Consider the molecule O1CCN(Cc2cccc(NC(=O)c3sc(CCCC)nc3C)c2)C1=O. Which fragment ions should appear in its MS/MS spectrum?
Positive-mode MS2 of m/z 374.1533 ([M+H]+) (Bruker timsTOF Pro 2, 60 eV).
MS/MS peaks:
(70.9958 : 9)
(77.0394 : 17) <C6H5+>
(78.0346 : 4)
(104.0502 : 18) <C7H6N+>
(112.0222 : 7) <C5H6NS+>
(113.0299 : 30) <C5H7NS+>
(115.0549 : 3) <C9H7+>
(132.0450 : 100) <C8H6NO+>
(142.0657 : 4) <C10H8N+>
(143.0730 : 3) <C10H9N+>
(144.0811 : 3) <C10H10N+>
(146.0606 : 4) <C9H8NO+>
(154.0691 : 22) <C8H12NS+>
(156.0847 : 8) <C8H14NS+>
(160.0764 : 2) <C10H10NO+>
(170.0608 : 6)
(176.0532 : 5)
(182.0637 : 5) <C9H12NOS+>
(211.0869 : 3)
(212.0957 : 3)
